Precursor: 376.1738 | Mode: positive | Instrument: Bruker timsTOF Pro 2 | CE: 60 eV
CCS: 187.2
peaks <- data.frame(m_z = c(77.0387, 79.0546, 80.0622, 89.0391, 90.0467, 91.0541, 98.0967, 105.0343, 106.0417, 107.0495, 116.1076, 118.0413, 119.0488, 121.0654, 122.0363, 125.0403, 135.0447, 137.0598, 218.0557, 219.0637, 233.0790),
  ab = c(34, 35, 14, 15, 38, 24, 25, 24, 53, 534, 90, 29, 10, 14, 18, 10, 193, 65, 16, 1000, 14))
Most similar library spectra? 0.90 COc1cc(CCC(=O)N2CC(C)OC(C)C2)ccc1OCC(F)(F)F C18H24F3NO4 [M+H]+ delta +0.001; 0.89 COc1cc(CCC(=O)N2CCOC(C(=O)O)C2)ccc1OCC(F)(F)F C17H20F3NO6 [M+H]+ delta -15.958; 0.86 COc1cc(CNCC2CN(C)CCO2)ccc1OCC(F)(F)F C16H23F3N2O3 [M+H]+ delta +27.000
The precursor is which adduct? [M+H]+
MolecularFormula: C18H24F3NO4
Main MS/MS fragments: 219.0637 C10H10F3O2+; 137.0598 C8H9O2+; 116.1076 C6H14NO+; 107.0495 C7H7O+; 106.0417 C7H6O+
Is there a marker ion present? 107.0495 = hydroxybenzyl; 91.0541 = benzyl/tropylium; 77.0387 = phenyl
Sum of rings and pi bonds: 6
Substructure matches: amide; methoxy; benzene ring; morpholine; trifluoromethyl
2D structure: COc1cc(CCC(=O)N2CC(C)OCC2C)ccc1OCC(F)(F)F
Compound: 1-(2,5-dimethylmorpholin-4-yl)-3-[3-methoxy-4-(2,2,2-trifluoroethoxy)phenyl]propan-1-one
